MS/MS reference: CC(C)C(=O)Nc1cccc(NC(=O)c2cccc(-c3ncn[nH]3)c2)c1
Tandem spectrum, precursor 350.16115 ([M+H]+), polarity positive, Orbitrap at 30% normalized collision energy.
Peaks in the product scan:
> 30 %: 280.11936
5–30 %: 110.05994,172.05056
≤ 5 %: 146.07115,332.15048
